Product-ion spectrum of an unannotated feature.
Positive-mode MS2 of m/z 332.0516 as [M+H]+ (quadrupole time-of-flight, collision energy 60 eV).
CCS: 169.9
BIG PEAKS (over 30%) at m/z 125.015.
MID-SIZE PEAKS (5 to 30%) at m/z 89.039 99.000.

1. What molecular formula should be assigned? C17H14ClNO2S
2. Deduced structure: O=S(Cc1ccc(Cl)cc1)Cc1cc(-c2ccccc2)on1
